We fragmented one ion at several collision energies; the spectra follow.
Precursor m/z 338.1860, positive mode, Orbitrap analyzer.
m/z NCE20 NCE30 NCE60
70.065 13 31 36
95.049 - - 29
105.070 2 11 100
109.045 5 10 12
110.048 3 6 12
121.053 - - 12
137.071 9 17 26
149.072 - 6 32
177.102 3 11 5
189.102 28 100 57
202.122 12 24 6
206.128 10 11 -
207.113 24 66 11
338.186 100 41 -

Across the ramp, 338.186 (C20H24N3O2+) is the base peak at the low end and 105.070 (C8H9+) at the high end.
{"adduct": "[M+H]+", "formula": "C20H23N3O2", "smiles": "Cc1ccccc1CC(=O)N1CC(Cn2nc(C3CC3)ccc2=O)C1"}
